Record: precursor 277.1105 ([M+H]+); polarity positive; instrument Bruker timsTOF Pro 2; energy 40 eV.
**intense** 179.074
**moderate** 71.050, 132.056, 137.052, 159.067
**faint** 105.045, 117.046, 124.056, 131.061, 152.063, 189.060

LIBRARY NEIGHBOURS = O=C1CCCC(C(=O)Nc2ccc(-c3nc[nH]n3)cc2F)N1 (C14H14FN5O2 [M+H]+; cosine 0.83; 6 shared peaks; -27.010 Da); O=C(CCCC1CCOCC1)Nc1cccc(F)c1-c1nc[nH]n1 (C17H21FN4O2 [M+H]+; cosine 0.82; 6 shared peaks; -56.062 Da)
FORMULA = C13H13FN4O2
PRECURSOR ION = C13H14FN4O2+
GROUPS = amide, benzene ring, aryl fluoride
SMILES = O=C(Nc1cccc(F)c1-c1nc[nH]n1)C1CCCO1
NAME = (2R)-N-[3-fluoro-2-(1H-1,2,4-triazol-3-yl)phenyl]oxolane-2-carboxamide
